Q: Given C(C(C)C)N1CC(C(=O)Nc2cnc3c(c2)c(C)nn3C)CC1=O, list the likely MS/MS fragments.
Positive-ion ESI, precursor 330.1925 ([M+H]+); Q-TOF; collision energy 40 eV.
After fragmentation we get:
	217.109 | 100% C11H13N4O+
	245.104 | 26% C12H13N4O2+
	163.099 | 19% C8H11N4+
	86.097 | 18% C5H12N+
	257.104 | 6% C13H13N4O2+
	84.045 | 4% C4H6NO+
	189.078 | 3% C9H9N4O+
